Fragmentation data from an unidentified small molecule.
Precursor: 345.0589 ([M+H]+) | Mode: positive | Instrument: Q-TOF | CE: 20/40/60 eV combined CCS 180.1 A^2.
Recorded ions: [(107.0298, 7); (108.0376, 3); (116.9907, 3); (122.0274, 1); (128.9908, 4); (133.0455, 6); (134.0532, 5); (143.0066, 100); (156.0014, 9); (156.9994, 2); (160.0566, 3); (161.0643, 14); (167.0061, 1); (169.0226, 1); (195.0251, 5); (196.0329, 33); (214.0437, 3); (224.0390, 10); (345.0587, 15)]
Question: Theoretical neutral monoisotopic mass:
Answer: 344.0510
Question: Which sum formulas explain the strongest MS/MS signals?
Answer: 224.0390 C10H8ClFN3+; 128.9908 C6H3ClF+; 107.0298 C7H4F+
Question: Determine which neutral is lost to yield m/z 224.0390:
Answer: C3H7NO2S
Question: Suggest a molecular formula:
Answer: C13H14ClFN4O2S
Question: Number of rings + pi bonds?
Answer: 8
Question: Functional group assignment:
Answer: sulfonamide, benzene ring, aryl fluoride, aryl chloride
Question: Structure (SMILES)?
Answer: O=S(=O)(NCc1cn(Cc2ccc(Cl)c(F)c2)nn1)C1CC1
